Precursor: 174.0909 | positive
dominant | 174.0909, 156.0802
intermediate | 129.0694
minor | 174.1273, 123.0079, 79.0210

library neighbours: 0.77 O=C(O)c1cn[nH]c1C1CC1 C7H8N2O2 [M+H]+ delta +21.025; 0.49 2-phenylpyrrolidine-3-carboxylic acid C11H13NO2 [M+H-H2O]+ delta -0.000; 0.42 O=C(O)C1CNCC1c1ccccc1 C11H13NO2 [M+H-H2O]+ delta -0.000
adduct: [M+H-H2O]+
neutral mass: 191.0946
formula: C11H13NO2
precursor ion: C11H12NO+
neutral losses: H2O (water) to 156.0802
groups: carboxylic acid; aniline nitrogen; benzene ring; pyrrolidine
smiles: O=C(O)c1ccccc1N1CCCC1
instrument: Orbitrap ID-X
collision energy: 20% (normalized)
